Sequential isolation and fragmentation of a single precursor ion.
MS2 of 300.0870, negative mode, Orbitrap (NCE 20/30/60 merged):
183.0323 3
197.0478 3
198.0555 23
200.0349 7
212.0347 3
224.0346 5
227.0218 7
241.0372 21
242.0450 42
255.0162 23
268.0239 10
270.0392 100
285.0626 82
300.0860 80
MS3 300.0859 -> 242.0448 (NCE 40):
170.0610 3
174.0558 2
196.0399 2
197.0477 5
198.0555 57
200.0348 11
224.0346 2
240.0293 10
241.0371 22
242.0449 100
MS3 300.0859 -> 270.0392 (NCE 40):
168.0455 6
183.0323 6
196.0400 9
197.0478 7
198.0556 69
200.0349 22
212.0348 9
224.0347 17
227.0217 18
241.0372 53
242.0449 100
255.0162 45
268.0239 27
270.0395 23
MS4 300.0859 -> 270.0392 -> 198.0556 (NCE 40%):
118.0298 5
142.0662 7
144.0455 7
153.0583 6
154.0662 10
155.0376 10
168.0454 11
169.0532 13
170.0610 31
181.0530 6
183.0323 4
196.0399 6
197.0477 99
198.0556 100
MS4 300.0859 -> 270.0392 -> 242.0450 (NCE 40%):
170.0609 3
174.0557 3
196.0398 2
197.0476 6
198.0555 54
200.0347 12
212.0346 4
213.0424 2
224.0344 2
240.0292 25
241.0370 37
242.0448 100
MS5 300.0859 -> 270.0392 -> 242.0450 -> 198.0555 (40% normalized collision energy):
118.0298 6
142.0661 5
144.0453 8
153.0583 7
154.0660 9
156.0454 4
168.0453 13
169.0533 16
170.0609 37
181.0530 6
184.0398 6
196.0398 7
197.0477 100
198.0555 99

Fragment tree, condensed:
C16H14NO5- -(C3H6O)-> C13H8NO4-
C16H14NO5- -(C2H6)-> C14H8NO5- -(CO)-> C13H8NO4- -(CO2)-> C12H8NO2-
1. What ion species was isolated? [M-H]-
2. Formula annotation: C16H15NO5
3. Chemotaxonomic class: Benzoquinolines
4. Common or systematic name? 1,5-dihydroxy-2,3-dimethoxy-10-methyl-9-acridone
5. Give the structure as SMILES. COc1c(OC)cc2c(c1O)c(=O)c1cccc(O)c1n2C
